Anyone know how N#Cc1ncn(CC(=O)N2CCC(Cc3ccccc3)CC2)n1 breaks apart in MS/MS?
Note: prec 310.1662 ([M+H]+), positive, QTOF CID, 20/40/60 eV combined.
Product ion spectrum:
82.0656 (11), 91.0548 (32), 96.0811 (5), 105.0706 (4), 115.0546 (3), 117.0703 (8), 128.0625 (2), 129.0702 (7), 131.0858 (6), 145.1023 (4), 174.1282 (63), 188.1441 (42), 216.1386 (48), 310.1669 (100)
